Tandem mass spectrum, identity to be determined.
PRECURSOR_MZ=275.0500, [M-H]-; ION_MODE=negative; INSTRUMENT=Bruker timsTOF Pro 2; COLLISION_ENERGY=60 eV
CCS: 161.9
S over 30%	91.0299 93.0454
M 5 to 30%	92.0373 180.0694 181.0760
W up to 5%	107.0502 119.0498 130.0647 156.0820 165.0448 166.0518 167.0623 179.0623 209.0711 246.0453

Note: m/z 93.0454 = C5H5N2-. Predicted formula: C13H12N2O3S. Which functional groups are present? sulfonamide, benzene ring, pyridine. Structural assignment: O=S(=O)(Nc1cccnc1)c1ccc2c(c1)COC2.
